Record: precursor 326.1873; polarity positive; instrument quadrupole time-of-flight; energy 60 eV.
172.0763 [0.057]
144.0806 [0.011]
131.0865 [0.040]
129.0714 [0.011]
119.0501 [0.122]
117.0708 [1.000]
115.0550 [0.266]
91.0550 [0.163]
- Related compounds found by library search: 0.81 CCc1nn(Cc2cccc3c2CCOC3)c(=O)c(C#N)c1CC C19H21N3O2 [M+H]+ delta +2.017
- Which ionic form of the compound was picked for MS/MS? [M+H]+
- Neutral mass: 325.1790
- Which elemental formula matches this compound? C19H23N3O2
- Rings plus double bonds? 10
- Candidate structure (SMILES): c1cc(C)ccc1-c1cnc(CCC(=O)N(CCC#N)C(C)C)o1
- Molecule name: N-(2-cyanoethyl)-3-[5-(4-methylphenyl)-1,3-oxazol-2-yl]-N-(propan-2-yl)propanamide
